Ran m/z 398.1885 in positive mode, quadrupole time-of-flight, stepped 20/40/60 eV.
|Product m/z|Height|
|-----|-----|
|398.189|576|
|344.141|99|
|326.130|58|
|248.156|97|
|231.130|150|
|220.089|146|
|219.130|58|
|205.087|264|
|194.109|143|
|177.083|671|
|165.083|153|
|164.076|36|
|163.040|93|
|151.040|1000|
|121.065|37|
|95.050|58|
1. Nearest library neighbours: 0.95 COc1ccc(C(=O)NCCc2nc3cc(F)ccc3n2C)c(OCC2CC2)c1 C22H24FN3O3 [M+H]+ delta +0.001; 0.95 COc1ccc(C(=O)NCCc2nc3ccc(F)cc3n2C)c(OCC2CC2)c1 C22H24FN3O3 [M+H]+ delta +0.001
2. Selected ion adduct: [M+H]+
3. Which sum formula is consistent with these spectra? C22H24FN3O3
4. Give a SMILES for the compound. O(C)c1ccc(C(=O)NCCc2nc3c(F)cccc3n2C)c(OCC2CC2)c1
